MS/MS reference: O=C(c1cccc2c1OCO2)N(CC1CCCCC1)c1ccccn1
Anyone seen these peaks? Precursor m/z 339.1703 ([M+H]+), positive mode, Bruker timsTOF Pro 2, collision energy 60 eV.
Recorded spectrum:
65.0397 0.10 <C5H5+>
77.0396 0.04 <C6H5+>
78.0348 0.14 <C5H4N+>
92.0500 0.13 <C6H6N+>
93.0343 0.03 <C6H5O+>
102.0347 0.04 <C7H4N+>
120.0450 0.07 <C7H6NO+>
121.0291 0.15 <C7H5O2+>
148.0400 0.10 <C8H6NO2+>
149.0242 1.00 <C8H5O3+>
CCS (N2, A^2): 180.9
